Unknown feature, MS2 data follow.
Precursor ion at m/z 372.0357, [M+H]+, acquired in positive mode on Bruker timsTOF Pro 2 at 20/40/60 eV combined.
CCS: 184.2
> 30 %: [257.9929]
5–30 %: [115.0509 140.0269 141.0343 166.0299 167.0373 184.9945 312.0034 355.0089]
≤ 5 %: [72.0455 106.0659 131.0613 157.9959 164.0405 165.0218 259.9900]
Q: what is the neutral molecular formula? C13H14ClN5O2S2. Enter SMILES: Cc1ccc(Nc2nnc(SCCC(=O)NC(N)=O)s2)cc1Cl.
